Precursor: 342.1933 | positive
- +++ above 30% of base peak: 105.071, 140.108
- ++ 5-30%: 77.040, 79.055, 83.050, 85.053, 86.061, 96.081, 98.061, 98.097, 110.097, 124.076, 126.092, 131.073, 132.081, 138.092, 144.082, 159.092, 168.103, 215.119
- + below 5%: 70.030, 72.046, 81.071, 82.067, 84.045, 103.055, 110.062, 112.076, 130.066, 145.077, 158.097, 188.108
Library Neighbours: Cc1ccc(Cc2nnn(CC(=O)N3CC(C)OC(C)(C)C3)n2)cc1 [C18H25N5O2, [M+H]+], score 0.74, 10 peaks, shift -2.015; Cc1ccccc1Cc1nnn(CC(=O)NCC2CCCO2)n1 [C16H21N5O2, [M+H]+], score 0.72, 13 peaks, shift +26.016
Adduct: [M+H]+
Candidate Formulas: C18H23N5O2 (+2.5 ppm), C17H27NO6 (+6.4 ppm), C13H21F2N9 (-8.1 ppm), C23H23N3 (-9.3 ppm), C11H28N5O5P (+9.4 ppm); 32 CHNOPSFCl formulas within 10 ppm
Formula: C18H23N5O2
Groups: amide, benzene ring, morpholine
Smiles: Cc1ccccc1Cc1nnn(CC(=O)N2CCOCC2C2CC2)n1
Instrument: Bruker timsTOF Pro 2
Collision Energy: 40 eV
Ccs: 184.5
